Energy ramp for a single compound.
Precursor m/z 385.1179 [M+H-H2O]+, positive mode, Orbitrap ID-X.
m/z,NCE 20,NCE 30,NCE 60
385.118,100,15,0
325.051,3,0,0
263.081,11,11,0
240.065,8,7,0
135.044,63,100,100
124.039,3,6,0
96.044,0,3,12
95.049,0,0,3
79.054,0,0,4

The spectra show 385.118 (C23H17N2O4+) as the strongest signal at low energy, with 135.044 (C8H7O2+) taking its place at high energy.
1. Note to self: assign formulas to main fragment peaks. 263.081 C16H11N2O2+, 135.044 C8H7O2+
2. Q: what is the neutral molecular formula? C23H18N2O5
3. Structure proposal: O=C(CC1(O)C(=O)N(Cc2ccc3c(c2)OCO3)c2ccccc21)c1ccccn1
4. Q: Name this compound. 1-(1,3-benzodioxol-5-ylmethyl)-3-hydroxy-3-[2-oxo-2-(2-pyridinyl)ethyl]-1,3-dihydro-2H-indol-2-one
